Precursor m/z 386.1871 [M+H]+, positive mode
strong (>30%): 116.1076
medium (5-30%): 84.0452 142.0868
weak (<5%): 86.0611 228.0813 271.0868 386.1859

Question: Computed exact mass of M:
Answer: 385.1784
Question: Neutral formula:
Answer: C16H27N5O4S
Question: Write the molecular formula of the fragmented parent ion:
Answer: C16H28N5O4S+
Question: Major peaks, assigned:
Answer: 142.0868 C7H12NO2+, 116.1076 C6H14NO+, 84.0452 C4H6NO+
Question: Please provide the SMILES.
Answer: C1CN(S(=O)(=O)c2cnn(C)c2)CCC1NC(=O)N1CCCOCC1C
Question: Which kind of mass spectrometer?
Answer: Bruker timsTOF Pro 2
Question: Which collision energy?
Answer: 20 eV
Question: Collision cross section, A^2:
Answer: 190.2
